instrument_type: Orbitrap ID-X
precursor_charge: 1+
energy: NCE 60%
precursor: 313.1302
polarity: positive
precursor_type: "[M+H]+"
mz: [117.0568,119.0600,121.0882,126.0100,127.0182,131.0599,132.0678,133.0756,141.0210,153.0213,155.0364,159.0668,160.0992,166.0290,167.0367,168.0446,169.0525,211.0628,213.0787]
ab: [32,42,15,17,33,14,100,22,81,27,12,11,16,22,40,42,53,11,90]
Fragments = 213.0787 C10H14ClN2O+, 169.0525 C8H10ClN2+, 167.0367 C8H8ClN2+, 153.0213 C7H6ClN2+, 141.0210 C6H6ClN2+, 132.0678 C8H8N2+, 119.0600 C7H7N2+, 117.0568 C8H7N+
Neutral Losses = C5H8O2 (C5H8O2 (Boc group as isobutene + CO2)) to 213.0787
Formula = C15H21ClN2O3
Rdbe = 6
Smiles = O=C(Nc1ccc(Cl)cc1N1CCOCC1)OC(C)(C)C
